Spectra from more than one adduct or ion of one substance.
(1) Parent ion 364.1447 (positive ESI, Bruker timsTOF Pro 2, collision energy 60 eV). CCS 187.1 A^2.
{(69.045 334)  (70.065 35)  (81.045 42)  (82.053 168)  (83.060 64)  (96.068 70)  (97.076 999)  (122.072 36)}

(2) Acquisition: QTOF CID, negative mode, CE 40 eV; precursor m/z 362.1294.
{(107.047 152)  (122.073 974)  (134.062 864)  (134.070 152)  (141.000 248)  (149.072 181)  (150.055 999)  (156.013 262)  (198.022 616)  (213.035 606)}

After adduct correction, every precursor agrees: 363.1374 from 364.1447 as [M+H]+; 363.1367 from 362.1294 as [M-H]-.
1. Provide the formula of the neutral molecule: C16H21N5O3S
2. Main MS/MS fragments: from the [M+H]+ precursor, 97.076 C5H9N2+, 96.068 C5H8N2+, 83.060 C4H7N2+, 82.053 C4H6N2+, 69.045 C3H5N2+
3. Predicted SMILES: CNC(=O)c1ccc(S(=O)(=O)N2CCN(C)C(c3ncc[nH]3)C2)cc1
